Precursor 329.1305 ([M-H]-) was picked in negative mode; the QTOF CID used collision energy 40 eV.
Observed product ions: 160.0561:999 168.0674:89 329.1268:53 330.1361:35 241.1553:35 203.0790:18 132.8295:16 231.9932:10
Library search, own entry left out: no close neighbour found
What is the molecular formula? C18H19FN2O3
Identify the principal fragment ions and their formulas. 168.0674 C8H10NO3-; 160.0561 C10H7FN-
Structure, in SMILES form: Cc1nc2cc(F)ccc2cc1C(=O)NC1CCC(C(=O)O)CC1
